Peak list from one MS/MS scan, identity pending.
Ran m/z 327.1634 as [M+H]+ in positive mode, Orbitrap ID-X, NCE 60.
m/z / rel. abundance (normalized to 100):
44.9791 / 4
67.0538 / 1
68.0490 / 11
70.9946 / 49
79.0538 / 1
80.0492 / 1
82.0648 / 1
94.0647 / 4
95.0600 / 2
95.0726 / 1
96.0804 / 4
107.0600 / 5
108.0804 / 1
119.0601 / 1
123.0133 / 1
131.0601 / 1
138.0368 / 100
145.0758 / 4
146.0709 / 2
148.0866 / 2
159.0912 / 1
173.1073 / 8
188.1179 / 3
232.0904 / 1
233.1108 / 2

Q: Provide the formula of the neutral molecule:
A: C18H22N4S
Q: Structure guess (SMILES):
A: c1(CN2CCC3CN(c4ccccn4)CC32)csc(C2CC2)n1
